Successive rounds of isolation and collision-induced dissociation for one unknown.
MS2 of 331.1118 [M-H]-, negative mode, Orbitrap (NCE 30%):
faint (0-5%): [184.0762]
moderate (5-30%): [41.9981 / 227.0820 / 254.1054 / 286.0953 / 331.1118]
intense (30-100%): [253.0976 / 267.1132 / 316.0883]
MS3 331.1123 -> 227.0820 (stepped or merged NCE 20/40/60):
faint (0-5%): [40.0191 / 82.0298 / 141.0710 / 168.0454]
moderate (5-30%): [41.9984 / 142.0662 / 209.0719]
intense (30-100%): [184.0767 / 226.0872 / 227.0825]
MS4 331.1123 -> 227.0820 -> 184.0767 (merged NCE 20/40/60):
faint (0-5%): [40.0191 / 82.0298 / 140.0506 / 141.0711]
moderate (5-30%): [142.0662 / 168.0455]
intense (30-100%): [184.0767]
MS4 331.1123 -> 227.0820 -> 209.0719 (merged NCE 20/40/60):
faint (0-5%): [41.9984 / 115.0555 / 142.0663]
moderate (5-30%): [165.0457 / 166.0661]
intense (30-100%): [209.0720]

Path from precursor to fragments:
C17H19N2O3S- -(C4H8OS)-> C13H11N2O2- -(CHNO)-> C12H10NO-
C17H19N2O3S- -(C4H8OS)-> C13H11N2O2- -(H2O)-> C13H9N2O-
Based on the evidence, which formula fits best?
C17H20N2O3S
Annotated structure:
Cc1[nH]c(=O)c(C(=O)NC(C)C[S+](C)[O-])cc1-c1ccccc1
Name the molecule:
N-(1-methanesulfinylpropan-2-yl)-6-methyl-2-oxo-5-phenyl-1,2-dihydropyridine-3-carboxamide
